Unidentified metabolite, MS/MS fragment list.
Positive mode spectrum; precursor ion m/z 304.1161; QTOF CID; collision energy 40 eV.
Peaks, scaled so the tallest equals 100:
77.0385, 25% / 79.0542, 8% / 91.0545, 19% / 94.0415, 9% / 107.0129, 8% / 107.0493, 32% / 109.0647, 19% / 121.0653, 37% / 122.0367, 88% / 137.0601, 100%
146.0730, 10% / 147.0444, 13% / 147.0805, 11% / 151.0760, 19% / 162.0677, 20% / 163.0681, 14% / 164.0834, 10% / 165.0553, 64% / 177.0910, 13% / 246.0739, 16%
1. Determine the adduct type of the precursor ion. [M+H]+
2. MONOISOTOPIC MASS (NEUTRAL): 303.1082
3. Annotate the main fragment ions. 165.0553 C9H9O3+; 137.0601 C8H9O2+; 122.0367 C7H6O2+; 121.0653 C8H9O+; 109.0647 C7H9O+; 107.0493 C7H7O+; 91.0545 C7H7+; 77.0385 C6H5+
4. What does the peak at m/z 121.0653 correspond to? C8H9O+
5. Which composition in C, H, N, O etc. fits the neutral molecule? C14H16F3NO3
6. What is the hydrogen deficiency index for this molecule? 6
7. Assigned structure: C=CCN(CC(F)(F)F)C(=O)c1cc(OC)cc(OC)c1
8. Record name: 3,5-dimethoxy-N-(prop-2-en-1-yl)-N-(2,2,2-trifluoroethyl)benzamide
